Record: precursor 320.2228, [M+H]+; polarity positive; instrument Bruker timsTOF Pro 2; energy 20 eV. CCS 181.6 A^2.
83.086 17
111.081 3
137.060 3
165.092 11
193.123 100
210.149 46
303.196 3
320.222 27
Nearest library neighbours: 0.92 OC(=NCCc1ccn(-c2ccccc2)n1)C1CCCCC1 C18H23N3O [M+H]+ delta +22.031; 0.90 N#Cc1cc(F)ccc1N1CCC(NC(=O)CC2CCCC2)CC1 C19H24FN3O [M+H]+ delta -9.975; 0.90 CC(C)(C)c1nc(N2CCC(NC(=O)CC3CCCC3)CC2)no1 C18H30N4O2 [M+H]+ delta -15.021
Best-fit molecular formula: C19H29NO3
Which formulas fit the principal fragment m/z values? 303.196 C19H27O3+, 210.149 C12H20NO2+, 193.123 C12H17O2+, 165.092 C10H13O2+, 137.060 C8H9O2+, 83.086 C6H11+
Loss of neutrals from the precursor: H3N (ammonia) to 303.196
SMILES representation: CCOc1ccc(CCNC(=O)C2CCCCC2)cc1OCC
